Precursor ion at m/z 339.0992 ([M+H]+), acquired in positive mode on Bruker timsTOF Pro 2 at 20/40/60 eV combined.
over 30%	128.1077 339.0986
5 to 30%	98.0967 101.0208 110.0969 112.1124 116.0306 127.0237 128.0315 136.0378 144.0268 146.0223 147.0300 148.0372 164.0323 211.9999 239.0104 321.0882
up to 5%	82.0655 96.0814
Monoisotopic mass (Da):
338.0912
Determine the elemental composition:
C13H17F3N2O3S
Any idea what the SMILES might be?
C1CCN(S(=O)(=O)c2ccc(C(F)(F)F)nc2)C(CO)C1C
